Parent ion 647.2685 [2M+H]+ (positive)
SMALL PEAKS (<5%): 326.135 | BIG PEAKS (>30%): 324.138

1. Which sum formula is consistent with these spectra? C15H21N3O3S
2. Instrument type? Bruker timsTOF Pro 2
3. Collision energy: 20 eV
4. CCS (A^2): 237.4
